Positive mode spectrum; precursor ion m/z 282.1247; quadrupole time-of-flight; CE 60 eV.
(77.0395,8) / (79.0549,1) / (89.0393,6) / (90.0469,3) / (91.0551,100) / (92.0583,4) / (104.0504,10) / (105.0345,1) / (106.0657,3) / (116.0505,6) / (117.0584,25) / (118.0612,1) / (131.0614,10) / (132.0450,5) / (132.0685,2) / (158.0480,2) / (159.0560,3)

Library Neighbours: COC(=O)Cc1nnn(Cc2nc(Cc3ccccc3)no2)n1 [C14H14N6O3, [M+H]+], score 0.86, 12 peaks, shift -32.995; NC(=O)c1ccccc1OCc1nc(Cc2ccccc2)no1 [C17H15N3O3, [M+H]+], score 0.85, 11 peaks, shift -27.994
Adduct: [M+H]+
Candidate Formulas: C11H18F3N3S (+0.3 ppm), C16H15N3O2 (+3.5 ppm), C8H19N5O4S (+5.9 ppm), C13H19N3O2S (-8.4 ppm); 21 CHNOPSFCl formulas within 10 ppm
Formula: C16H15N3O2
Precursor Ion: C16H16N3O2+
Smiles: c1ccc(Cc2noc(-c3noc4c3CCCC4)n2)cc1
